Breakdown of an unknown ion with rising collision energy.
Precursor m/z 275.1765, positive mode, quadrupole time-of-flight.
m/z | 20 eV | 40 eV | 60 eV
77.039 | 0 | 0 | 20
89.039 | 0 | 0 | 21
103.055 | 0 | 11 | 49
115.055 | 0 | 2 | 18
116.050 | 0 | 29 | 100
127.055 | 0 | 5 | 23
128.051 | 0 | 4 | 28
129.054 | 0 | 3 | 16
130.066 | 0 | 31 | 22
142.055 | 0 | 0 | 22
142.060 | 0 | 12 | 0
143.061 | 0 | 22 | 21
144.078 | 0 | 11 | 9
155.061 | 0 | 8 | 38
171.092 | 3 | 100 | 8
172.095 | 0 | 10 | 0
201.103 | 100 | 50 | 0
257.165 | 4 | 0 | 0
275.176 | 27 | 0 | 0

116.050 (C8H6N+) becomes the base peak at high energy, while 201.103 (C12H13N2O+) holds that role at low energy.
Adduct: [M+H]+
Fragments: 201.103 C12H13N2O+, 171.092 C11H11N2+, 155.061 C10H7N2+, 143.061 C9H7N2+, 142.055 C9H6N2+, 130.066 C9H8N+, 128.051 C9H6N+, 127.055 C10H7+
Formula: C16H22N2O2
Smiles: CC(C)(O)CCN1CCOC(c2cccc(C#N)c2)C1
